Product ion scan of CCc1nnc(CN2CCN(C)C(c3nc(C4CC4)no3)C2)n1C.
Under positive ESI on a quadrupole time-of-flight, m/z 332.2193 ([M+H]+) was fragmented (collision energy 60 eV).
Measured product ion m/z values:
70.0660 | 3 "C4H8N+"; 80.0501 | 2 "C5H6N+"; 82.0660 | 20 "C5H8N+"; 83.0627 | 19; 84.0815 | 2 "C5H10N+"; 95.0609 | 3 "C5H7N2+"; 96.0687 | 8 "C5H8N2+"; 97.0766 | 7 "C5H9N2+";
98.0847 | 7 "C5H10N2+"; 111.0922 | 100 "C6H11N2+"
CCS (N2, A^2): 177.9
